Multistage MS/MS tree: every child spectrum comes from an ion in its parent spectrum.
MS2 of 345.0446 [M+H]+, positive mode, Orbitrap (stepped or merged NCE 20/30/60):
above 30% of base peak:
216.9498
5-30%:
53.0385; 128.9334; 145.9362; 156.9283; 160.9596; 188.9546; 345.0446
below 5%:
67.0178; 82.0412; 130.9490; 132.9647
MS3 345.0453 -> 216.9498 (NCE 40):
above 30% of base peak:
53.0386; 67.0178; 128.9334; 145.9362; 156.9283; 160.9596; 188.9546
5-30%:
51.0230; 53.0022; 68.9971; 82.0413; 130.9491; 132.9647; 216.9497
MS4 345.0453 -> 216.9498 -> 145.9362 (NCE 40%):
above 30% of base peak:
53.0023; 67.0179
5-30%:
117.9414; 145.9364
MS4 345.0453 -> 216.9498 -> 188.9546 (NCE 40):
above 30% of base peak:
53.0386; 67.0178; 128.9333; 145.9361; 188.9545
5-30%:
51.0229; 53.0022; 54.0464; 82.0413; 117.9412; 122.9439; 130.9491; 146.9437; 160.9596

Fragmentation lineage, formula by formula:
C13H18BrN2O4+ -(C6H12N2O)-> C7H6BrO3+ -(C3H3O2)-> C4H3BrO+
C13H18BrN2O4+ -(C6H12N2O)-> C7H6BrO3+ -(CO)-> C6H6BrO2+
{"formula": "C13H17BrN2O4", "smiles": "COC(=O)c1cc(Br)oc1CN1CCN(C(C)=O)CC1"}
